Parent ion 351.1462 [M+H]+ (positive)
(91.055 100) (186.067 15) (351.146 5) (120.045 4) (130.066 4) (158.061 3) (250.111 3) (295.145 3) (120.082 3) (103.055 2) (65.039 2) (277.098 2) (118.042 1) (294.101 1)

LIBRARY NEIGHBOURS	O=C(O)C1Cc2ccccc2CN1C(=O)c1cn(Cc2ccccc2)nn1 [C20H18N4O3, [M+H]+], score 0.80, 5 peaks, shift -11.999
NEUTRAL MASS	350.1379
FORMULA	C19H18N4O3
SMILES	CCOC(=O)c1ccc(NC(=O)c2cn(Cc3ccccc3)nn2)cc1
INSTRUMENT	Bruker timsTOF Pro 2
COLLISION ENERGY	20/40/60 eV combined
CCS	179.9
